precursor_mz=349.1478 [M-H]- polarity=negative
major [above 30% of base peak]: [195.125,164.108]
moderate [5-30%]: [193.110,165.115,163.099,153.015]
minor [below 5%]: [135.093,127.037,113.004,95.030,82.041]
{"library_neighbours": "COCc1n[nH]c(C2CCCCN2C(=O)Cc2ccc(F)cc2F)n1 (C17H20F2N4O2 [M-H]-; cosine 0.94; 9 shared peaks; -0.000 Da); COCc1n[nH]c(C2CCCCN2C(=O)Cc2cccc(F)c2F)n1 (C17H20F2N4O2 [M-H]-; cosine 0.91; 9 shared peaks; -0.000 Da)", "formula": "C17H20F2N4O2", "smiles": "N1(C(=O)Cc2cc(F)ccc2F)CCCCC1c1nc(COC)n[nH]1", "name": "2-(2,5-difluorophenyl)-1-{2-[3-(methoxymethyl)-1H-1,2,4-triazol-5-yl]piperidin-1-yl}ethan-1-one", "instrument": "Bruker timsTOF Pro 2", "collision_energy": "60 eV", "ccs": "183.7"}
